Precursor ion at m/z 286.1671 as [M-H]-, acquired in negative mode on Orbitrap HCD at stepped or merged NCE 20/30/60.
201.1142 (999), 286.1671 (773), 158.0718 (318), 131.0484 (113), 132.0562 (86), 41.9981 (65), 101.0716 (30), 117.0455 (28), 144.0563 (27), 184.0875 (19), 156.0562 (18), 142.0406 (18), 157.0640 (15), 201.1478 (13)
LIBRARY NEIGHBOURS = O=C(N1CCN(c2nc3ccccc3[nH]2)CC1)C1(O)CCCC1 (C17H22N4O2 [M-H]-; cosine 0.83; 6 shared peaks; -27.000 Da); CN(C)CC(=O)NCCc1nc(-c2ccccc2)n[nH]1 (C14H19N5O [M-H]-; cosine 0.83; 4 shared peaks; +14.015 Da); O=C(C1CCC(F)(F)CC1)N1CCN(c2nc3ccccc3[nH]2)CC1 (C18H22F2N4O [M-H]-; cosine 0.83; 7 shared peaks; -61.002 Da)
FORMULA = C15H21N5O
FRAGMENTS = 201.1142 C11H13N4-, 158.0718 C9H8N3-, 132.0562 C7H6N3-, 131.0484 C7H5N3-, 101.0716 C4H9N2O-, 41.9981 CNO-
GROUPS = amide, tertiary amine, aniline nitrogen, benzene ring, piperazine, imidazole
SMILES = CN(C)CC(=O)N1CCN(c2cccc3[nH]cnc23)CC1
